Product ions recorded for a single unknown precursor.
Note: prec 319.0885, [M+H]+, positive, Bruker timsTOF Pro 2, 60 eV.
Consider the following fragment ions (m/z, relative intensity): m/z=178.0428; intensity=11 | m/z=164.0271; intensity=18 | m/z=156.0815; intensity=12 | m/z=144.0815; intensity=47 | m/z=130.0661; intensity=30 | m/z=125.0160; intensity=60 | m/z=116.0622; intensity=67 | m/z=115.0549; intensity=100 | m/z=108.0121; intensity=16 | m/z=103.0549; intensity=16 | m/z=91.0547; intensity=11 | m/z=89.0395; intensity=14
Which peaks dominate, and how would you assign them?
144.0815 C10H10N+, 130.0661 C9H8N+, 125.0160 C5H5N2S+, 116.0622 C9H8+, 115.0549 C9H7+
Proposed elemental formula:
C13H19ClN2O3S
Anyone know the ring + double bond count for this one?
5
Notes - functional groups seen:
sulfonamide; benzene ring; morpholine; aryl chloride
What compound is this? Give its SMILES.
CC1C(c2cccc(Cl)c2)OCCN1S(=O)(=O)N(C)C
Compound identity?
rac-(2R,3R)-2-(3-chlorophenyl)-N,N,3-trimethylmorpholine-4-sulfonamide
